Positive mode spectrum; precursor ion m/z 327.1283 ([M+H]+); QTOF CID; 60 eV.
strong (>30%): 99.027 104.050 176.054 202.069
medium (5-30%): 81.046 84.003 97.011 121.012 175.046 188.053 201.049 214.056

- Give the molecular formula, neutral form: C17H18N4OS
- Detected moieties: amide; benzene ring; pyrazole; thiazole
- Any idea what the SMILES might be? Cc1nc(-c2ccccc2)sc1C(C)NC(=O)Cn1cccn1
